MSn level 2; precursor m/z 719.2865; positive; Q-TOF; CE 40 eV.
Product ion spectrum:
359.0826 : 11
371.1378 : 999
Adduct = [2M+Na]+
Formula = C21H20N2O3
Fragments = 371.1378 C21H20N2NaO3+
